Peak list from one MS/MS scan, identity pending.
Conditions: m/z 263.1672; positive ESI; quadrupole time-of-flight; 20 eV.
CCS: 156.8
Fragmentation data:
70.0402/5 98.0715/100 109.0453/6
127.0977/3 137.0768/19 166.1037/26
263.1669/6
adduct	[M+H]+
formula	C14H19FN4
smiles	CCn1cnnc1CNC(C)Cc1ccc(F)cc1
name	[(4-ethyl-4H-1,2,4-triazol-3-yl)methyl][1-(4-fluorophenyl)propan-2-yl]amine
